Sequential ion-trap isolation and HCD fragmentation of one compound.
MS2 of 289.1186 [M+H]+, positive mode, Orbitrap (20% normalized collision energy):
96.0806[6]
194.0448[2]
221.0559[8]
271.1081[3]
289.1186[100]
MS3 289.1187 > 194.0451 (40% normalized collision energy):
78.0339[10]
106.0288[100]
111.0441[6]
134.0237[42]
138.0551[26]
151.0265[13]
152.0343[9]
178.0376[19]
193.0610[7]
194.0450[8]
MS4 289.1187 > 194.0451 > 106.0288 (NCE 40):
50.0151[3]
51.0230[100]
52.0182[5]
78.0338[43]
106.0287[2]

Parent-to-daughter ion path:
C15H17N2O4+ -(C6H9N)-> C9H8NO4+ -(C3H4O3)-> C6H4NO+
Which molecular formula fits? C15H16N2O4. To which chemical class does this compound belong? Benzodiazepines / 1,4-benzodiazepines. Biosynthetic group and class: Alkaloids > Anthranilic acid alkaloids. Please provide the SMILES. CC=C1CC2C(=O)Nc3cc(O)c(OC)cc3C(=O)N2C1. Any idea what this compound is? Oxotomaymycin. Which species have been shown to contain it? Streptomyces achromogenes.
